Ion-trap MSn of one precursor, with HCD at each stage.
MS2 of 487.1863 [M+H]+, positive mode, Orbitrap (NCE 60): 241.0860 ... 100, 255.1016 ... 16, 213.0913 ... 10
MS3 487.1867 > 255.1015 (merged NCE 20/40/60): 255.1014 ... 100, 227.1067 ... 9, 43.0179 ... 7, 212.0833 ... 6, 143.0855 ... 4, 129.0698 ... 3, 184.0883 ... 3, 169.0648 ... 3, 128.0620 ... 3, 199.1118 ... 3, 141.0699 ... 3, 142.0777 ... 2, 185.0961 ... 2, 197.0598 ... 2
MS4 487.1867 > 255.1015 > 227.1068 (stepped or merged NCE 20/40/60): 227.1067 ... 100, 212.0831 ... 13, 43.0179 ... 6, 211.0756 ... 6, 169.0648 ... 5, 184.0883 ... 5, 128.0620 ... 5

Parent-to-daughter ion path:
C28H27N2O6+ -(C12H12N2O3)-> C16H15O3+ -(CO)-> C15H15O2+
Question: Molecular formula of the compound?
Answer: C28H26N2O6
Question: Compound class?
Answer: Phenylpropanoids and polyketides / Coumarins and derivatives
Question: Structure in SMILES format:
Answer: Cc1oc2cc3oc(=O)c(CCC(=O)NC(Cc4c[nH]c5ccccc45)C(=O)O)c(C)c3cc2c1C
Question: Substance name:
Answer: EiM07-28450
